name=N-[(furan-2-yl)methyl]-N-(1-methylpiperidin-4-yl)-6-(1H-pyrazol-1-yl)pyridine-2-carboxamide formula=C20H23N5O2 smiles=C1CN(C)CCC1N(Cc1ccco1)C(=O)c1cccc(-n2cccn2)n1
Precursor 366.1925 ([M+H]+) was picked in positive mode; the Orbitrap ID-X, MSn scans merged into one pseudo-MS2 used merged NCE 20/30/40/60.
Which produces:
    mz=42.034 int=129 "C2H4N+"
    mz=53.038 int=100 "C4H5+"
    mz=55.054 int=189 "C4H7+"
    mz=68.049 int=71 "C4H6N+"
    mz=69.045 int=54 "C3H5N2+"
    mz=70.065 int=85 "C4H8N+"
    mz=80.049 int=109 "C5H6N+"
    mz=81.033 int=684 "C5H5O+"
    mz=81.057 int=126 "C5H7N+"
    mz=94.029 int=70 "C5H4NO+"
    mz=94.065 int=70 "C6H8N+"
    mz=96.081 int=1000 "C6H10N+"
    mz=98.096 int=549 "C6H12N+"
    mz=117.045 int=131
    mz=135.055 int=117
    mz=144.055 int=82 "C8H6N3+"
    mz=162.066 int=293
    mz=190.061 int=135
    mz=241.108 int=120 "C13H13N4O+"
    mz=366.192 int=47 "C20H24N5O2+"
